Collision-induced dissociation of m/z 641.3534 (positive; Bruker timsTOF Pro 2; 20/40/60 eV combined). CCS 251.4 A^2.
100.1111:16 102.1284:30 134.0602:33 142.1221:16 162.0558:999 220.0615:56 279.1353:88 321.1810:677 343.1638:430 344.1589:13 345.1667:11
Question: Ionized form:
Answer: [2M+H]+
Question: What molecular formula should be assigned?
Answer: C17H24N2O4
Question: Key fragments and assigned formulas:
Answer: 321.1810 C17H25N2O4+, 279.1353 C14H19N2O4+, 220.0615 C11H10NO4+, 162.0558 C9H8NO2+, 134.0602 C8H8NO+
Question: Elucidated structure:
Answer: CC(=O)Nc1cccc(C(=O)OCC(=O)N(C(C)C)C(C)C)c1
Question: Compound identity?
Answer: [bis(propan-2-yl)carbamoyl]methyl 3-acetamidobenzoate
